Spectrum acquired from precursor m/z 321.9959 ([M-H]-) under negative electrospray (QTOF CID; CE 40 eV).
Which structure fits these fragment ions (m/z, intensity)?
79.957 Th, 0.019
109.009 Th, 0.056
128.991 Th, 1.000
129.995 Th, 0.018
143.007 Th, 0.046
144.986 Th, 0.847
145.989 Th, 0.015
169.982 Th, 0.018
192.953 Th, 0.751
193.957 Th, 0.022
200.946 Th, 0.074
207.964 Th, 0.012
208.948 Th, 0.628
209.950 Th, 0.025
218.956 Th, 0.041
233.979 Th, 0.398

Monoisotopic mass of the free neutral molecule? 323.0030. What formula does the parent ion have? C11H10ClFNO5S-. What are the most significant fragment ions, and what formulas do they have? 233.979 C8H6ClFNO2S-, 200.946 C7HClFNOS-, 192.953 C6H3ClFO2S-, 128.991 C6H3ClF-. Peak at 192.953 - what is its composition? C6H3ClFO2S-. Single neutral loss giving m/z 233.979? C3H4O3. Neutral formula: C11H11ClFNO5S. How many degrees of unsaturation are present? 6. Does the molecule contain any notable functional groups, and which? carboxylic acid, sulfonamide, benzene ring, morpholine, aryl fluoride, aryl chloride. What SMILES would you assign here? O=C(O)C1COCCN1S(=O)(=O)c1ccc(F)c(Cl)c1.
